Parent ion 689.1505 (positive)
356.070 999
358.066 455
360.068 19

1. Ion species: [2M+Na]+
2. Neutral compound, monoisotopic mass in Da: 333.0802
3. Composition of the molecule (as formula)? C14H20ClNO4S
4. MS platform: Bruker timsTOF Pro 2
5. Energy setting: 40 eV
6. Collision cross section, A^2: 261.6
